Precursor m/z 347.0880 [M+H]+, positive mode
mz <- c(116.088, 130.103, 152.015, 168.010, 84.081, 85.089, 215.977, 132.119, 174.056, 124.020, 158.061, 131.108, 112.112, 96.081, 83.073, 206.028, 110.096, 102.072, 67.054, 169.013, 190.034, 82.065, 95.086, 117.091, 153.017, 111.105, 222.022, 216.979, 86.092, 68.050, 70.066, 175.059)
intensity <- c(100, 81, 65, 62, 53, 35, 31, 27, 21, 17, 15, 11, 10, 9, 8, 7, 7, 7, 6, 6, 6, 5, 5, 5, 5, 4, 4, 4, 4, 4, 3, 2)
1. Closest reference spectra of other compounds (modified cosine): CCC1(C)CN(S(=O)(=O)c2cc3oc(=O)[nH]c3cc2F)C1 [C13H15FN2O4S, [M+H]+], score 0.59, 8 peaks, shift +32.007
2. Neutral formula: C14H16F2N2O4S
3. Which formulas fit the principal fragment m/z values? 130.103 C7H13FN+, 116.088 C6H11FN+, 84.081 C5H10N+
4. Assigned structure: O=c1[nH]c2cc(F)c(S(=O)(=O)N3CCCC(CCF)C3)cc2o1
5. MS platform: Bruker timsTOF Pro 2
6. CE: 40 eV
7. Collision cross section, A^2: 172.1
